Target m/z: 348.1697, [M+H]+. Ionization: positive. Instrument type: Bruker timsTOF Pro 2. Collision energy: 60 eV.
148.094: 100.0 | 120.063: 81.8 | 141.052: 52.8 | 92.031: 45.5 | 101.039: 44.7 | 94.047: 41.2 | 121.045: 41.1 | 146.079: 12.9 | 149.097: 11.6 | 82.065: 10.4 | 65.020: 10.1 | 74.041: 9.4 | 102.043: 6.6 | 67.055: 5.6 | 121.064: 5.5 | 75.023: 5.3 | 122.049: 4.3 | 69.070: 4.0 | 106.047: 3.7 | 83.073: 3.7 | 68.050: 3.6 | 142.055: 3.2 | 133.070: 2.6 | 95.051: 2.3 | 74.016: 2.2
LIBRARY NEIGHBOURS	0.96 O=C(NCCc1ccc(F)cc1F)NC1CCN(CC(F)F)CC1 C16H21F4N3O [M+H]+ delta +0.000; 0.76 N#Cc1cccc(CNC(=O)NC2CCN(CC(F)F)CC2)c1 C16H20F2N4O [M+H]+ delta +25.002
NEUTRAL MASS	347.1621
CANDIDATE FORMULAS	C16H21F4N3O (+1.0 ppm), C14H26FN5S2 (+3.0 ppm), C9H27ClN7O3P (+6.5 ppm); 49 CHNOPSFCl formulas within 10 ppm
FORMULA	C16H21F4N3O
PRECURSOR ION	C16H22F4N3O+
FRAGMENTS	148.094 C7H12F2N+, 146.079 C7H10F2N+, 141.052 C8H7F2+, 121.045 C8H6F+, 120.063 C5H8F2N+, 101.039 C8H5+, 94.047 C3H6F2N+, 92.031 C3H4F2N+
GROUPS	tertiary amine, urea, benzene ring, piperidine, aryl fluoride
NAME	3-[1-(2,2-difluoroethyl)piperidin-4-yl]-1-[2-(2,6-difluorophenyl)ethyl]urea
SMILES	O=C(NCCc1c(F)cccc1F)NC1CCN(CC(F)F)CC1
